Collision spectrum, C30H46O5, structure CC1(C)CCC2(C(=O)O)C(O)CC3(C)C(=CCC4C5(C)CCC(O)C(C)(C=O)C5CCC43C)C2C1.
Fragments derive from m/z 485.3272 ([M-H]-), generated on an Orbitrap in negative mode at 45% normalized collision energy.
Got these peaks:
mz,intensity,formula
405.3149,100,C29H41O-
485.3260,81,C30H45O5-
393.3153,33,C28H41O-
439.3210,10,C29H43O3-
389.2849,8,C28H37O-
